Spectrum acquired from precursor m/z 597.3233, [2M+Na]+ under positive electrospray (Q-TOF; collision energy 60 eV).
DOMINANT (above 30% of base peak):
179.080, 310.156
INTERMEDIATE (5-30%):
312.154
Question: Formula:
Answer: C13H25N3O2S
Question: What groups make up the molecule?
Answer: amide; urea; thioether
Question: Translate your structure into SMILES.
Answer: CCCNC(=O)CCNC(=O)N1CCSCCC1C
Question: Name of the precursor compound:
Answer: 3-[(5-methyl-1,4-thiazepane-4-carbonyl)amino]-N-propylpropanamide
